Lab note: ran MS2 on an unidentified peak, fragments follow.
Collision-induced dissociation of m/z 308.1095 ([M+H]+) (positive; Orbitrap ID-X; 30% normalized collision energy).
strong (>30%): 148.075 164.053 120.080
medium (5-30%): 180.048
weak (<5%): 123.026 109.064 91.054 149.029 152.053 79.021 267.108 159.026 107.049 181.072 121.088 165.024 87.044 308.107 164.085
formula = C19H17NOS
smiles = c1cccc2cc(OC(=S)N(C)c3cccc(C)c3)ccc12
name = tolnaftate
